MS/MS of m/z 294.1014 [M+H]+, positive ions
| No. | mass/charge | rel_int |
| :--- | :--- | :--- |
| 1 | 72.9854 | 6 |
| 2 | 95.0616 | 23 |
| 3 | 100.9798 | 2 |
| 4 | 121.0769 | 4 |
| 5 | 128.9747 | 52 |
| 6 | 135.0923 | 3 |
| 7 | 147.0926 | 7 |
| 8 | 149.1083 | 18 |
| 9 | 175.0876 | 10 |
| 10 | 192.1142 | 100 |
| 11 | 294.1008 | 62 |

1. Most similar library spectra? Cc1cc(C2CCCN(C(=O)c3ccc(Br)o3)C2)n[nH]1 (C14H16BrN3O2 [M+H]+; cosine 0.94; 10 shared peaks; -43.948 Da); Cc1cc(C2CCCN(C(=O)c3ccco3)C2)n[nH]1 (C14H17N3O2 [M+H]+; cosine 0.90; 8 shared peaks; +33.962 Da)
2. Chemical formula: C14H16ClN3O2
3. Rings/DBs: 8
4. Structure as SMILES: C(=O)(c1ccc(Cl)o1)N1CCCC(c2cc(C)[nH]n2)C1
5. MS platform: Bruker timsTOF Pro 2
6. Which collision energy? 20/40/60 eV combined
7. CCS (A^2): 166.0
